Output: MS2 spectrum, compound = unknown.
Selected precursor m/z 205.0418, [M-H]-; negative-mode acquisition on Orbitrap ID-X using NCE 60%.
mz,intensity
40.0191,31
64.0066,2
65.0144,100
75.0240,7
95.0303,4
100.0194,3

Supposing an [M-H]- ion, M works out to 205.0418 + 1.0073 = 206.0491 Da.
Elemental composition C10H7FN2O2 (-0.4 ppm, RDBE 8), picked from 6 formulas within 5 ppm.
Fragment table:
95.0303 C6H4F-, loss of C4H2N2O2
75.0240 C6H3-, loss of C4H3FN2O2
65.0144 C3HN2-, loss of C7H5FO2
Putative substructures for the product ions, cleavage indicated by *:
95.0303 *c1ccccc1F
75.0240 *c1ccccc1*
65.0144 *c1cc(*)[nH]n1
Spectrum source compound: O=C(O)c1cc(-c2ccccc2F)n[nH]1, C10H7FN2O2.
